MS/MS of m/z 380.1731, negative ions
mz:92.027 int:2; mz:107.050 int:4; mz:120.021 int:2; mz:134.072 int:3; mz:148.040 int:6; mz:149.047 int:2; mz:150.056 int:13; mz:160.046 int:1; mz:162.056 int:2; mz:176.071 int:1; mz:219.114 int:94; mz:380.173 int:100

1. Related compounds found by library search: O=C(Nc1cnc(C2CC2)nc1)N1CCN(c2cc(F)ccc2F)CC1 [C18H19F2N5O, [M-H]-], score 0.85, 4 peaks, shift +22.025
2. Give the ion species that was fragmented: [M-H]-
3. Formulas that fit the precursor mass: C20H23N5O3 (+0.8 ppm), C16H28FNO8 (+1.3 ppm), C15H29FN3O5P (-6.6 ppm), C15H29F2N5S2 (-7.5 ppm), C18H30F3NS2 (+8.4 ppm); 59 CHNOPSFCl formulas within 10 ppm
4. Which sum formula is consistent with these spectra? C20H23N5O3
5. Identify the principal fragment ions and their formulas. 219.114 C12H15N2O2-; 150.056 C8H8NO2-; 148.040 C8H6NO2-; 134.072 C7H8N3-; 107.050 C7H7O-
6. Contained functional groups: amide, methoxy, urea, benzene ring, piperazine, pyrimidine
7. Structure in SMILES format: C1CN(C(=O)c2ccc(OC)cc2)CCN1C(=O)Nc1cnc(C2CC2)nc1
8. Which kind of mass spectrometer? Bruker timsTOF Pro 2
9. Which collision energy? stepped 20/40/60 eV
10. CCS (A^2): 207.3
